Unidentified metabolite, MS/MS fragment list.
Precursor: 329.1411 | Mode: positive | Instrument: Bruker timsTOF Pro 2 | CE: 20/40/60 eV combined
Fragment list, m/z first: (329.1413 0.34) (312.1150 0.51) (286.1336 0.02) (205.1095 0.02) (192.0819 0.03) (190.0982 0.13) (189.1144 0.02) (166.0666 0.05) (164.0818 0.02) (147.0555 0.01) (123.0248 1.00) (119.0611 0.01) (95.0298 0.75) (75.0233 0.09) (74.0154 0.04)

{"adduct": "[M+H]+", "neutral_losses": "H3N (ammonia) to 312.1150", "formula": "C17H17FN4O2", "smiles": "NC(=O)c1ccc(N2CCN(C(=O)c3cccc(F)c3)CC2)nc1", "name": "6-[4-(3-fluorobenzoyl)piperazin-1-yl]pyridine-3-carboxamide"}
